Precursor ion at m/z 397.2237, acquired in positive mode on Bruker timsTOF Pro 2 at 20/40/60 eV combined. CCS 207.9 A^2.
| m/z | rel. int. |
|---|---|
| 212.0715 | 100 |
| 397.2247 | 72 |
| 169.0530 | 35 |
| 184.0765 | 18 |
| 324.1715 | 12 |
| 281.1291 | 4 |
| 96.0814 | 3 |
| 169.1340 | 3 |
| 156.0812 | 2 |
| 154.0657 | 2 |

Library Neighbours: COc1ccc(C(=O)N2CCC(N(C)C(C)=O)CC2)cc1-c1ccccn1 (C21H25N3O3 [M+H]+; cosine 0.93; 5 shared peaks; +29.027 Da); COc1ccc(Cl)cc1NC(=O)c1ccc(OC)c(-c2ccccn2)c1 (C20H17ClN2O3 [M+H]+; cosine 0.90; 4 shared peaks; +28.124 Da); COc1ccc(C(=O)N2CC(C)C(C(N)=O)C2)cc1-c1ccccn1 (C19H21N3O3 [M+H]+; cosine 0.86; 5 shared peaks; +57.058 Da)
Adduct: [M+H]+
Neutral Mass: 396.2161
Formula: C22H28N4O3
Precursor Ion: C22H29N4O3+
Fragments: 324.1715 C19H22N3O2+, 281.1291 C17H17N2O2+, 212.0715 C13H10NO2+, 184.0765 C12H10NO+
Smiles: COc1ccc(C(=O)NC2CCN(CC(=O)N(C)C)CC2)cc1-c1ccccn1
Name: N-{1-[(dimethylcarbamoyl)methyl]piperidin-4-yl}-4-methoxy-3-(pyridin-2-yl)benzamide
